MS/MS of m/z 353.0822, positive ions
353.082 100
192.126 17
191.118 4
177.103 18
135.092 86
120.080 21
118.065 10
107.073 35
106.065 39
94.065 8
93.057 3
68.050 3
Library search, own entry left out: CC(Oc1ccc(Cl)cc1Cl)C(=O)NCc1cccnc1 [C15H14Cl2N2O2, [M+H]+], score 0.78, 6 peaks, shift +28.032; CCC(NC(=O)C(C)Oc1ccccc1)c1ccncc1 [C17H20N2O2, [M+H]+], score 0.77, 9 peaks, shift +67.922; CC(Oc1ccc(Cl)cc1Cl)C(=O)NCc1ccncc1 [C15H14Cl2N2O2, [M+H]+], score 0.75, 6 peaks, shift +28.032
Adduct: [M+H]+
Formulas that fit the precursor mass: C17H18Cl2N2O2 (+1.1 ppm), C10H14F2N6O4S (-4.6 ppm), C12H18ClFN4O3S (-6.5 ppm), C13H18FO8P (+7.4 ppm), C17H21O2PS2 (+8.1 ppm); 136 CHNOPSFCl formulas within 10 ppm
Which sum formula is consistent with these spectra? C17H18Cl2N2O2
Annotate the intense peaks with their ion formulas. 135.092 C8H11N2+; 107.073 C7H9N+; 106.065 C7H8N+
Neutral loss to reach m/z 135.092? C9H8Cl2O2
2D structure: Cc1ccncc1CN(C)C(=O)C(C)Oc1cccc(Cl)c1Cl
MS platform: Bruker timsTOF Pro 2
Collision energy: stepped 20/40/60 eV
CCS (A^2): 173.8
